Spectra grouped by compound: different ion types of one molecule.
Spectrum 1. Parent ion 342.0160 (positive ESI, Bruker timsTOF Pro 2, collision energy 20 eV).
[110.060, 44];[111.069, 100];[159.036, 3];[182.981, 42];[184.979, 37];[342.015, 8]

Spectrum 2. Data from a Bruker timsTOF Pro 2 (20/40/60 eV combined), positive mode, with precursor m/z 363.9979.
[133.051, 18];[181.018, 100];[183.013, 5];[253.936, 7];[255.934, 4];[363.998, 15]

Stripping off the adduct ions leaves 341.0087 from 342.0160 as [M+H]+; 341.0087 from 363.9979 as [M+Na]+.
Which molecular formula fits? C14H16BrNO2S. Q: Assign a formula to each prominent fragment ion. from the [M+H]+ precursor, 182.981 C8H8Br+, 111.069 C6H9NO+, 110.060 C6H8NO+. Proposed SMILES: Cc1cc(Br)ccc1CS(=O)Cc1nc(C)c(C)o1.
